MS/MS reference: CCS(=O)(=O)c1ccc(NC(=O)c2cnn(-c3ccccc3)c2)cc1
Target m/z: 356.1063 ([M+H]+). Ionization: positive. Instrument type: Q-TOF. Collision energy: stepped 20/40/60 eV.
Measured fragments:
strong (>30%): 171.0561 [C10H7N2O+] 356.1079 [C18H18N3O3S+]
medium (5-30%): 116.0499 144.0452
weak (<5%): 77.0391 [C6H5+] 104.0503 [C7H6N+] 143.0609 [C9H7N2+] 145.0766 [C9H9N2+] 263.1058
